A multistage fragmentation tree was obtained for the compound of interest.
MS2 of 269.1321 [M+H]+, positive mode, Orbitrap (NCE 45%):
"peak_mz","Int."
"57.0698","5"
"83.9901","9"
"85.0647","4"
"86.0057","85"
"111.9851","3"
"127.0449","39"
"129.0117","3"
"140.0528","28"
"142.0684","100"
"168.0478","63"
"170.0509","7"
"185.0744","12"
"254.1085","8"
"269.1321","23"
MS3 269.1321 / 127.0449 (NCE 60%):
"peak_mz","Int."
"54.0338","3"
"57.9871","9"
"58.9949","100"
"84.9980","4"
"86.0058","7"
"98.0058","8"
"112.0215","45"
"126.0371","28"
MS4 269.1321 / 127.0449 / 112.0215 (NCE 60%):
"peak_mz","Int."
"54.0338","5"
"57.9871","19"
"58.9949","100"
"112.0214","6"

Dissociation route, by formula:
C13H21N2O2S+, minus C7H12NO2 gives C6H9NS+, minus CH3 gives C5H6NS+
Write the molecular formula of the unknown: C13H20N2O2S
Report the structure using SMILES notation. CC(C)(C)c1ncc(C(=O)NCC2CCCO2)s1
